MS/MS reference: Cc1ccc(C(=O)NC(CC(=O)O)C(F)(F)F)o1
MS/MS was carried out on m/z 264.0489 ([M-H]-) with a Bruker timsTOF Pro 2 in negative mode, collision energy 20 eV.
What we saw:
strong (>30%): 124.0407 200.0530 264.0492
medium (5-30%): 139.0018 160.0404 180.0469
weak (<5%): 132.0455
